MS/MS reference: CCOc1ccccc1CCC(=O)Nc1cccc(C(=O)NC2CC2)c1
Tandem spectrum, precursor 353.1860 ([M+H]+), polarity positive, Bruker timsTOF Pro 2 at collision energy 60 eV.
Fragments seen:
{"mass_to_charge": [107.0496,92.0499,91.0546,149.0603,135.0808,121.0651,120.0450,77.0389,103.0547,120.0811,79.0545,105.0705,148.0765,65.0388,118.0655,141.0700,153.0702,180.0814,169.0653,115.0547], "height": [100.0,88.8,66.5,42.7,33.5,33.5,31.1,31.0,19.9,17.9,16.5,16.4,15.8,10.3,10.1,8.8,7.4,7.4,7.3,7.2], "annotation": ["C7H7O+","C6H6N+","C7H7+","C9H9O2+","C9H11O+","C8H9O+","C7H6NO+","C6H5+","C8H7+","C8H10N+","C6H7+","C8H9+","C9H10NO+","C5H5+","C8H8N+","","","","","C9H7+"]}
Ion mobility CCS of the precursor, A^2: 191.6
